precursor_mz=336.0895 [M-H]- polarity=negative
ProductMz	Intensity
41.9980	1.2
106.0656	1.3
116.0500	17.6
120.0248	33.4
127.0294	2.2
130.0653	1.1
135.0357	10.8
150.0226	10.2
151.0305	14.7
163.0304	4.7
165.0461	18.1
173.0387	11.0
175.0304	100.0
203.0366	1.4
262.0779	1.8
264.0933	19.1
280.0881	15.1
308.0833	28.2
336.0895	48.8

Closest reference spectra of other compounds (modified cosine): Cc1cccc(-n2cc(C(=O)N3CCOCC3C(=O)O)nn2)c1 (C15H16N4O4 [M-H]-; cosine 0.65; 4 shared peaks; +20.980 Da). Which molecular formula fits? C17H12FN5O2. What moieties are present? amide, benzene ring, aryl fluoride. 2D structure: Cc1ccccc1NC(=O)c1nnn2c1c(=O)[nH]c1cc(F)ccc12. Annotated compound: 7-FLUORO-N-(2-METHYLPHENYL)-4-OXO-4H,5H-[1,2,3]TRIAZOLO[1,5-A]QUINOXALINE-3-CARBOXAMIDE. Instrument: Orbitrap ID-X. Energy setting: NCE 20/30/60 merged.
